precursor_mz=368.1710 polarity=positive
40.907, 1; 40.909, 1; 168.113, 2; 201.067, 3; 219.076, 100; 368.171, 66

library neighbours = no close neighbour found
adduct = [M+H]+
formula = C19H21N5O3
smiles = n1(-c2ccc(C)cc2)[nH]c(C(=O)N2CCC(c3nc(C)no3)CC2)cc1=O
instrument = Orbitrap ID-X
collision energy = NCE 20
